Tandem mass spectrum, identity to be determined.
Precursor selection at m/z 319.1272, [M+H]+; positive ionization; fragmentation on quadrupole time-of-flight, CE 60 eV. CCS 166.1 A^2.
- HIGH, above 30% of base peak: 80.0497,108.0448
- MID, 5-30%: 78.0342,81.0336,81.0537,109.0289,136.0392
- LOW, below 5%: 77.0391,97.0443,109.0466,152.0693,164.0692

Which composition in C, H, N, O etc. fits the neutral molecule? C14H17F3N2O3
Molecular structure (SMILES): n1coc(C(=O)N2CCC(C(F)(F)F)C(CO)C2)c1C1CC1
Compound: [1-(4-cyclopropyl-1,3-oxazole-5-carbonyl)-4-(trifluoromethyl)piperidin-3-yl]methanol
